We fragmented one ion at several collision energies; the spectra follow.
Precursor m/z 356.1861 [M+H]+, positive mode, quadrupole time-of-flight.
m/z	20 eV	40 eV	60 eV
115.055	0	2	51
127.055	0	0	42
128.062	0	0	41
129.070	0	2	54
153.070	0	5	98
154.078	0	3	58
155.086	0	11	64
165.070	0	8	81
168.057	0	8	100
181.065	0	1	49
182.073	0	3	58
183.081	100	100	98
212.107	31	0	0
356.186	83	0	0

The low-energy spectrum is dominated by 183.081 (C13H11O+), the high-energy spectrum by 168.057 (C12H8O+).
Molecular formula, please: C21H25NO4. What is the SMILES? O=C(O)C(CNCc1cccc(Oc2ccccc2)c1)C1CCOCC1.
